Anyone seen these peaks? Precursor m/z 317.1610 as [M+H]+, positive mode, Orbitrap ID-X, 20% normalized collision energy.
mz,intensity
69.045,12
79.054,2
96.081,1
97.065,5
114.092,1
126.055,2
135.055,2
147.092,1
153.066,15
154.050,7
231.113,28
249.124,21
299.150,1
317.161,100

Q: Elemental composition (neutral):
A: C16H20N4O3
Q: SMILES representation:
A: COc1cccc(C(=O)NC2CC(Cn3ccnc3)CC2O)n1
